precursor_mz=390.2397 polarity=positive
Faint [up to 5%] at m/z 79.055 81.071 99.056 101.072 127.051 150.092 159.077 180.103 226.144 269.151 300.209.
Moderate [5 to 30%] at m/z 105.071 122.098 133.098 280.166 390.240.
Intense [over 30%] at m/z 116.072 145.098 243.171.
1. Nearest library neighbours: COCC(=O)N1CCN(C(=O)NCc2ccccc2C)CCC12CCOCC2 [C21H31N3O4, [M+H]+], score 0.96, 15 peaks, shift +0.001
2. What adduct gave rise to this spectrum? [M+H]+
3. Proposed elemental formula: C21H31N3O4
4. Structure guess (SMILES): COCC(=O)N1CCN(C(=O)NCc2cccc(C)c2)CCC12CCOCC2
5. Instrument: Bruker timsTOF Pro 2
6. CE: 20/40/60 eV combined
7. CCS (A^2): 187.5
